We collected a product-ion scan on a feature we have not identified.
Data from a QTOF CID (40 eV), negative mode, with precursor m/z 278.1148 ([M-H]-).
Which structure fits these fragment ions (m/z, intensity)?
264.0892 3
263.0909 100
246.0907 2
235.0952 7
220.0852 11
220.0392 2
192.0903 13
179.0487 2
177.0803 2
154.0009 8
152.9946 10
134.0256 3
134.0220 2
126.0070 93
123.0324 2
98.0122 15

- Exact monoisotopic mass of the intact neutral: 279.1219
- Key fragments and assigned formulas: 263.0909 C12H13N3O4-, 220.0852 C11H12N2O3-, 154.0009 C5H2N2O4-, 152.9946 C5HN2O4-, 126.0070 C4H2N2O3-, 98.0122 C3H2N2O2-
- Proposed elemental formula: C13H17N3O4
- IHD? 7
- Which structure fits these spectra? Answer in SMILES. COc1c(C(=O)N2CC3CCCC3C2)[nH]c(=O)[nH]c1=O
